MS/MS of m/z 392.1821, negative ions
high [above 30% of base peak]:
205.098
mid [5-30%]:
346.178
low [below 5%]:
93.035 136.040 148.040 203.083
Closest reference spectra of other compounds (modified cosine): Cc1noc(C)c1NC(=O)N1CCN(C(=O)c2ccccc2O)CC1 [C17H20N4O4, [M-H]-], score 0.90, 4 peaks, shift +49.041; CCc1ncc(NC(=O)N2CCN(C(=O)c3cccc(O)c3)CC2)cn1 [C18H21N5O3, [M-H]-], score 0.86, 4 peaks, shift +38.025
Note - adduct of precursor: [M+HCOO]-
Candidate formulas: C18H25N3O4 (-1.8 ppm), C9H27FN7O4P (-2.1 ppm), C16H22FN7O (-8.9 ppm); 36 CHNOPSFCl formulas within 10 ppm
Neutral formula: C18H25N3O4
What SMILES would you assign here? CC(NC(=O)N1CCN(C(=O)c2cccc(O)c2)CC1)C1CCCO1
Which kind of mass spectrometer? Bruker timsTOF Pro 2
Collision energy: 40 eV
CCS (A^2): 193.6
